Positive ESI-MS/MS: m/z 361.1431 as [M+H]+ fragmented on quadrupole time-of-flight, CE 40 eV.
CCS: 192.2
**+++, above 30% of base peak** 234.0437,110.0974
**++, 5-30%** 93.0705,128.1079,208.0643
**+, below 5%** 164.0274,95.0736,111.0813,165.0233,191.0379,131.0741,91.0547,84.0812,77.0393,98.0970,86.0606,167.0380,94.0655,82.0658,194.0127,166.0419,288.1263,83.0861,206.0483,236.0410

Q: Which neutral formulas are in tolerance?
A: C13H24ClF3N4S (-1.1 ppm), C18H21ClN4O2 (+1.4 ppm), C10H26Cl2N8S (-5.5 ppm); 92 CHNOPSFCl formulas within 10 ppm
Q: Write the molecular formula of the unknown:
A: C18H21ClN4O2
Q: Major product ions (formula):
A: 234.0437 C11H9ClN3O+, 208.0643 C10H11ClN3+, 191.0379 C10H8ClN2+, 128.1079 C7H14NO+, 111.0813 C7H11O+, 110.0974 C7H12N+, 95.0736 C6H9N+, 93.0705 C7H9+
Q: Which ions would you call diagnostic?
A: 77.0393 = phenyl
Q: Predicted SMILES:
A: CC1(C)OCC2CC21NC(=O)Nc1cc(C)n(-c2cccc(Cl)c2)n1
